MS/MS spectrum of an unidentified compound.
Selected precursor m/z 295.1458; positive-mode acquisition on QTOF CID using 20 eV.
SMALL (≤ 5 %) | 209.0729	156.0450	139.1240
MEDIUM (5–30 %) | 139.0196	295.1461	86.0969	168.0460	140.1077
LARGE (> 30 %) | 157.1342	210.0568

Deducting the [M+H]+ adduct from the precursor gives 295.1458 - 1.0073 = 294.1385 Da.
Mass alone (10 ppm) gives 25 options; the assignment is C15H19FN2O3, error +1.9 ppm, RDBE 7.
Proposed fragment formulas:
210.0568 C10H9FNO3+, loss of C5H11N
209.0729 C10H10FN2O2+, loss of C5H10O
168.0460 C8H7FNO2+, loss of C7H13NO
157.1342 C8H17N2O+, loss of C7H3FO2
140.1077 C8H14NO+, loss of C7H6FNO2
139.0196 C7H4FO2+, loss of C8H16N2O
86.0969 C5H12N+, loss of C10H8FNO3
This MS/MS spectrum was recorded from c1cc(C(=O)NCCC(=O)NC2CCCC2)c(O)cc1F, which has the formula C15H19FN2O3.
